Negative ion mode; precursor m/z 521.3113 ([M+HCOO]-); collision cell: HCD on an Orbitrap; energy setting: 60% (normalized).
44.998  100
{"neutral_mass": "476.3138", "formula": "C28H44O6", "class": "Steroids and steroid derivatives / Bile acids, alcohols and derivatives", "name": "Ergosta-7,24(28)-dien-6-one, 2,3,14,20,22-pentahydroxy-, (2beta,3beta,5beta,22R)-", "smiles": "C=C(CC(O)C(C)(O)C1CCC2(O)C3=CC(=O)C4CC(O)C(O)CC4(C)C3CCC12C)C(C)C"}
